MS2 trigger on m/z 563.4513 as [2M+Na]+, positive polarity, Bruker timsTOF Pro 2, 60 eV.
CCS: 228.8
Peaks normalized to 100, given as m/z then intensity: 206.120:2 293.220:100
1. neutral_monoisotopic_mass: 270.2307
2. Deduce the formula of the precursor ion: C30H60N4NaO4+
3. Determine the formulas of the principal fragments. 293.220 C15H30N2NaO2+
4. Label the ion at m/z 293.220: C15H30N2NaO2+
5. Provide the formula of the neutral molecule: C15H30N2O2
6. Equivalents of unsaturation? 2
7. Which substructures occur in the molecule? methoxy, urea
8. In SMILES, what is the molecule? CCN(C(=O)NCCC1CCC(OC)CC1)C(C)C
9. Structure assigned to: 3-ethyl-1-[2-(4-methoxycyclohexyl)ethyl]-3-(propan-2-yl)urea
